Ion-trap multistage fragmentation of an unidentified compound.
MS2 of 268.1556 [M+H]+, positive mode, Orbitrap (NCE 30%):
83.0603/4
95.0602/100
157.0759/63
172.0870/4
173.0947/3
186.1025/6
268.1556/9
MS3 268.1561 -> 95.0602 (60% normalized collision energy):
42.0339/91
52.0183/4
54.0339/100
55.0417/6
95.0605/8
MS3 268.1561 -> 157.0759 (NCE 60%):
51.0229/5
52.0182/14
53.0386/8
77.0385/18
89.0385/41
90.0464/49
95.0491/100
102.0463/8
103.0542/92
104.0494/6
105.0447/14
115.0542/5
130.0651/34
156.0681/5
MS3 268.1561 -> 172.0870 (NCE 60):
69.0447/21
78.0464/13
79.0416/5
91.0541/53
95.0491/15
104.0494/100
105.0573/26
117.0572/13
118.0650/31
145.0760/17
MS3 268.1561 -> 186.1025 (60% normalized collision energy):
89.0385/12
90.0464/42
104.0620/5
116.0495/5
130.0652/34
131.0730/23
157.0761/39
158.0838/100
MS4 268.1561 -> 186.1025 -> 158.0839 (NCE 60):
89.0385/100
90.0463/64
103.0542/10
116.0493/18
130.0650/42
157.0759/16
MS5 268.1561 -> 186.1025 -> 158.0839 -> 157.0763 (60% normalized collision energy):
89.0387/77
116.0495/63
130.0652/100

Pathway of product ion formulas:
C15H18N5+ -(C10H11N3)-> C5H7N2+
C15H18N5+ -(C5H9N3)-> C10H9N2+
C15H18N5+ -(C5H8N2)-> C10H10N3+
C15H18N5+ -(C4H6N2)-> C11H12N3+ -(CH2N)-> C10H10N2+ -(H)-> C10H9N2+
Which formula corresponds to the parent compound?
C15H17N5
What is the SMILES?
Cn1ccnc1CNCc1ccc(-n2ccnc2)cc1
